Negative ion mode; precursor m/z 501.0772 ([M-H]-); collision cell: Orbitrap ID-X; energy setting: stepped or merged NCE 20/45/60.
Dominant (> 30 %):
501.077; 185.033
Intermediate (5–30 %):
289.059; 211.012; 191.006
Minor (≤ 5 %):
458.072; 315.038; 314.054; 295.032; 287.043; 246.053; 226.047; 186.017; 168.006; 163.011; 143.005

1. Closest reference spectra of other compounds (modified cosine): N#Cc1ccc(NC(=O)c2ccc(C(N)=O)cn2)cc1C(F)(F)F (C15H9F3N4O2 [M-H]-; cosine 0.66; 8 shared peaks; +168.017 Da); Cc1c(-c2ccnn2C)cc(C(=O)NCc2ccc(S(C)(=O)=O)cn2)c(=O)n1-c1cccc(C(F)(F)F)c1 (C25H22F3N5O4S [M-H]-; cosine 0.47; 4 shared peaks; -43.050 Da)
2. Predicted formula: C24H12F6N4O2
3. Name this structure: DJ-V-159
4. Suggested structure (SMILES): N#Cc1ccc(NC(=O)c2cccc(C(=O)Nc3ccc(C#N)c(C(F)(F)F)c3)c2)cc1C(F)(F)F
